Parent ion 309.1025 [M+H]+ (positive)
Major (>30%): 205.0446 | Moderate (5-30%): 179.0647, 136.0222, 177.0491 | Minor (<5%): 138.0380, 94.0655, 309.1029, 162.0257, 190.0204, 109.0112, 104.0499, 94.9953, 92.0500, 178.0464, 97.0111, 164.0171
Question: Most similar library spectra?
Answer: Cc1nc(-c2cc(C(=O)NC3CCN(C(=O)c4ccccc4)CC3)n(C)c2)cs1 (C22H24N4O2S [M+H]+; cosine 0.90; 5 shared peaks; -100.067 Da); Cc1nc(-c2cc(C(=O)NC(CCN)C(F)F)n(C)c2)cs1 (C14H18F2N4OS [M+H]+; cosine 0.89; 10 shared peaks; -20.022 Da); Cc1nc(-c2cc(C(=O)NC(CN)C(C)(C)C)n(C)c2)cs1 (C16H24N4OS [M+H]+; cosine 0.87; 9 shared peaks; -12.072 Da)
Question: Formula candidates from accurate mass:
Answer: C13H16N4O3S (+3.0 ppm), C11H13FN8S (-5.1 ppm), C13H16F4N2S (-5.9 ppm), C10H14F2N4O5 (+6.5 ppm), C12H20O7S (+7.3 ppm); 55 CHNOPSFCl formulas within 10 ppm
Question: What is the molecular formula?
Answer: C13H16N4O3S
Question: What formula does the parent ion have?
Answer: C13H17N4O3S+
Question: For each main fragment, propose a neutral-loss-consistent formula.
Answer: 205.0446 C10H9N2OS+; 190.0204 C9H6N2OS+; 179.0647 C9H11N2S+; 177.0491 C9H9N2S+; 162.0257 C8H6N2S+
Question: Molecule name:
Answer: 2-hydroxy-3-{[1-methyl-4-(2-methyl-1,3-thiazol-4-yl)-1H-pyrrol-2-yl]formamido}propanamide
Question: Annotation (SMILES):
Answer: Cc1nc(-c2cc(C(=O)NCC(O)C(N)=O)n(C)c2)cs1
Question: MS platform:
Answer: Bruker timsTOF Pro 2
Question: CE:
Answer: stepped 20/40/60 eV
Question: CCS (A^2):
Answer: 168.0
